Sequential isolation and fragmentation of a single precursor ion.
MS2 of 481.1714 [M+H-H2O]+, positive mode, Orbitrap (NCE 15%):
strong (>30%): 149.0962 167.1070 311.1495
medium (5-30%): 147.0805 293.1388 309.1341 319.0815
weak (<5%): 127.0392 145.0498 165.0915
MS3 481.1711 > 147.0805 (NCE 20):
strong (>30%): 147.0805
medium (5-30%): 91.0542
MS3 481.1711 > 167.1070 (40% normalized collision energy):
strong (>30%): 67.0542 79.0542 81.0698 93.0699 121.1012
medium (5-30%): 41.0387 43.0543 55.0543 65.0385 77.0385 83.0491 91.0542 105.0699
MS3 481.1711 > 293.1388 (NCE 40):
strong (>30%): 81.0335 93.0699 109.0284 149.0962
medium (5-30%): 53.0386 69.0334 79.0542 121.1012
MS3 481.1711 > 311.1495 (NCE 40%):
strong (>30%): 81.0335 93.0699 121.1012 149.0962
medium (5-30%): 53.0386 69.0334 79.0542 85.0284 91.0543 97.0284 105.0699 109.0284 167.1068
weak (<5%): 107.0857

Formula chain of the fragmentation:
C23H29O11+ -(C13H18O10)-> C10H11O+
C23H29O11+ -(C13H14O9)-> C10H15O2+
C23H29O11+ -(C7H8O6)-> C16H21O5+
C23H29O11+ -(C7H6O5)-> C16H23O6+
Q: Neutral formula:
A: C23H30O12
Q: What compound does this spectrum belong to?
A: cypellocarpin A
Q: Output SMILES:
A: O=C(OCC1OC(Oc2cc(C(=O)O)cc(O)c2O)C(O)C(O)C1O)C1=CCC(C(C)(C)O)CC1
Q: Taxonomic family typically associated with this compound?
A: Myrtaceae
